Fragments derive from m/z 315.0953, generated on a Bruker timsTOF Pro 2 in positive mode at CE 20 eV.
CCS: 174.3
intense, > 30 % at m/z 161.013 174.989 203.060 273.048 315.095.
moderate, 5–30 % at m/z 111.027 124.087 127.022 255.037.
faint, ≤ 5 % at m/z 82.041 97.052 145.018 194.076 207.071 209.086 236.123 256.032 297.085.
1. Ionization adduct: [M+H]+
2. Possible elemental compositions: C12H18N4O2S2 (+2.9 ppm), C10H17F6O2P (+3.1 ppm), C12H18F3O4P (-4.6 ppm), C12H21ClFO4P (+9.6 ppm), C9H20ClN4O4P (-9.7 ppm); 65 CHNOPSFCl formulas within 10 ppm
3. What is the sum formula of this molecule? C12H18N4O2S2
4. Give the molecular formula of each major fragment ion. 273.048 C9H13N4O2S2+; 255.037 C9H11N4OS2+; 203.060 C6H11N4O2S+; 174.989 C6H7O2S2+; 161.013 C3H5N4O2S+; 124.087 C6H10N3+; 111.027 C6H7S+; 82.041 C3H4N3+
5. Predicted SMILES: Cc1cc(S(=O)(=O)NCc2ncnn2C(C)C)sc1C
